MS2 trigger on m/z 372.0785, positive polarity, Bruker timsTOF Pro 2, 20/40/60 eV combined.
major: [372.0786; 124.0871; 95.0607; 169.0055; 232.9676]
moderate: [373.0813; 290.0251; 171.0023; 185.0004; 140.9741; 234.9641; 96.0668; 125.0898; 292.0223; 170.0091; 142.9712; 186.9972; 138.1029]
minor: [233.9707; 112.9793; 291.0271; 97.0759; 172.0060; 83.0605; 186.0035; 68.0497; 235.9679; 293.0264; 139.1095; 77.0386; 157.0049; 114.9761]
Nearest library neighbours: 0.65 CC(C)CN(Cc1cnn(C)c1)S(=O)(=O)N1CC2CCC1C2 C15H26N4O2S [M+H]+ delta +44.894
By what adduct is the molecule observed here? [M+H]+
So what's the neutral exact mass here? 371.0707
Which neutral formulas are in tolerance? C14H15F5NO3P (+0.7 ppm), C18H11F2N3O4 (-1.5 ppm), C15H18ClN3O4S (+1.5 ppm), C19H12F3N3S (+2.2 ppm), C12H22Cl2F3NO2S (+3.2 ppm); 148 CHNOPSFCl formulas within 10 ppm
What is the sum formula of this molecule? C15H18ClN3O4S
Label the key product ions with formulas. 290.0251 C11H13ClNO4S+, 232.9676 C8H6ClO4S+, 169.0055 C8H6ClO2+, 124.0871 C6H10N3+, 95.0607 C5H7N2+
Notes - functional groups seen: sulfonamide, benzene ring, pyrazole, aryl chloride
Give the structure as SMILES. CCN(Cc1cnn(C)c1)S(=O)(=O)c1cc2c(cc1Cl)OCCO2
